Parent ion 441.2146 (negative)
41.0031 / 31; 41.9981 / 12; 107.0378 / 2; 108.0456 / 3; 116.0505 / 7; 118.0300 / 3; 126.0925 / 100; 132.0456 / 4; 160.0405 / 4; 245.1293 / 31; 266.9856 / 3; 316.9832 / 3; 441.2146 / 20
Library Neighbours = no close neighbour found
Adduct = [M-H]-
Neutral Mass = 442.2216
Candidate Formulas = C23H30N4O5 (+0.6 ppm), C26H29F3N2O (-3.0 ppm), C13H31FN10O4S (-3.6 ppm), C17H32F2N4O7 (-4.6 ppm); 61 CHNOPSFCl formulas within 5 ppm
Formula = C23H30N4O5
Fragments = 245.1293 C14H17N2O2-, 126.0925 C7H12NO-, 116.0505 C8H6N-, 41.9981 CNO-, 41.0031 C2HO-
Groups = amide, imide, urea, benzene ring, piperidine
Smiles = CCC1(CC)NC(=O)N(CC(=O)N2CC(C(=O)N3CCCCC3)Oc3ccccc32)C1=O
Instrument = Orbitrap ID-X, MSn scans merged into one pseudo-MS2
Collision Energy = merged NCE 20/30/40/60
